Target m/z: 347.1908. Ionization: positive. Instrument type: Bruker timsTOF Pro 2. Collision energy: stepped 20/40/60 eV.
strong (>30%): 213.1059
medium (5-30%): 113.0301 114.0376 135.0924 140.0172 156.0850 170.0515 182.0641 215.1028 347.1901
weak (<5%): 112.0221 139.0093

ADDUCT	[M+H]+
FORMULA	C18H26N4OS
SMILES	Cc1nc(CC(C)C)sc1C(=O)N(C)C1CCCc2c1cnn2C
NAME	N,4-dimethyl-N-(1-methyl-4,5,6,7-tetrahydro-1H-indazol-4-yl)-2-(2-methylpropyl)-1,3-thiazole-5-carboxamide
